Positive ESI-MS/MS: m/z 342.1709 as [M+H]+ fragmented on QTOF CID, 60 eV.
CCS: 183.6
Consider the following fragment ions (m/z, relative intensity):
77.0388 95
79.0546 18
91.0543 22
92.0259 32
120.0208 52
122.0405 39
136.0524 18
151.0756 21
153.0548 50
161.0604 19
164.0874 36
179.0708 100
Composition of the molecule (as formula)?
C20H23NO4
Identify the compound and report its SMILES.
COc1cc(CN2CCc3ccccc3C2CO)cc2c1OCCO2
